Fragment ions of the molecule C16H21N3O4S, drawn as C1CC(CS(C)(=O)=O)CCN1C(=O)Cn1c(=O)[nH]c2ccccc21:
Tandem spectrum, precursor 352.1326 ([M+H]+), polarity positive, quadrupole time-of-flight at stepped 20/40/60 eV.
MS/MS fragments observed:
92.051;4 "C6H6N+"
98.097;12 "C6H12N+"
119.061;57 "C7H7N2+"
147.056;100 "C8H7N2O+"
175.051;12 "C9H7N2O2+"
178.090;71 "C7H16NO2S+"
352.134;19 "C16H22N3O4S+"
Collision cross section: 177.6
